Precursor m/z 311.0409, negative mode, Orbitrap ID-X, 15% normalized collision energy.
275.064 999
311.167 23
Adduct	[M+Cl]-
Formula	C11H11F3N2O3
Neutral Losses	ClH (hydrogen chloride) to 275.064
Class	Trifluoromethylbenzenes
Smiles	CC(C)C(=O)Nc1ccc([N+](=O)[O-])c(C(F)(F)F)c1
Name	flutamide
